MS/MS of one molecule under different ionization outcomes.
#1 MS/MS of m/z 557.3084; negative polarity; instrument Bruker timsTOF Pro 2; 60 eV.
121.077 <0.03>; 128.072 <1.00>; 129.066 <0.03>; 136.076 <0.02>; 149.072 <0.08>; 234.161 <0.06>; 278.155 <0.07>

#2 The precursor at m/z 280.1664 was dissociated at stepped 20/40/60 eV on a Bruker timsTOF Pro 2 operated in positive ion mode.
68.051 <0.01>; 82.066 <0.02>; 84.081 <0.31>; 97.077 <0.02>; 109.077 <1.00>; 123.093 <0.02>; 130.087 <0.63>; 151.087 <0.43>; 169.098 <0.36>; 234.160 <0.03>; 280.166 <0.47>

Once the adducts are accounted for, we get 279.1578 from 557.3084 as [2M-H]-, 279.1591 from 280.1664 as [M+H]+.
Formula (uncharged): C14H21N3O3
Q: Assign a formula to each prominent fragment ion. from the [M+H]+ precursor, 151.087 C8H11N2O+, 130.087 C6H12NO2+, 109.077 C6H9N2+, 84.081 C5H10N+
Proposed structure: Cc1nn(C)cc1CCC(=O)N1CCCCC1C(=O)O
